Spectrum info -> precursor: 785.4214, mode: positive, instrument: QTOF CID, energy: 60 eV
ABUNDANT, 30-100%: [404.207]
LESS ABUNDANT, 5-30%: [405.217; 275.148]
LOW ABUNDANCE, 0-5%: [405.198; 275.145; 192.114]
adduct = [2M+Na]+
neutral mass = 381.2165
formula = C21H27N5O2
precursor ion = C42H54N10NaO4+
fragments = 275.148 C12H20N4NaO2+
rdbe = 11
groups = lactam; methoxy; secondary amine; benzene ring; indole; pyrazole
smiles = COCCN1C(=O)CC(CNCc2cccc3cc[nH]c23)C1c1cnn(C)c1
